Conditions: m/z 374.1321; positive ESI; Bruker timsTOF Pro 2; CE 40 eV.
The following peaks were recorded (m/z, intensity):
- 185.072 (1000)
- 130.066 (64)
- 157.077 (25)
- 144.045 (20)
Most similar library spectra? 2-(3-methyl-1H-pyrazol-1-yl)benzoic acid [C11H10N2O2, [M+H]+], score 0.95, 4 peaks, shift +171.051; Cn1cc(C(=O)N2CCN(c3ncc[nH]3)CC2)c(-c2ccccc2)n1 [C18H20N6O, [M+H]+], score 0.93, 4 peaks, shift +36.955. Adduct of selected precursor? [M+H]+. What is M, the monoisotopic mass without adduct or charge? 373.1238. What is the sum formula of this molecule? C19H17F2N3O3. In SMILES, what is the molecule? COc1ccc(NC(=O)c2nc(-c3ccccc3)[nH]c2C)cc1OC(F)F.
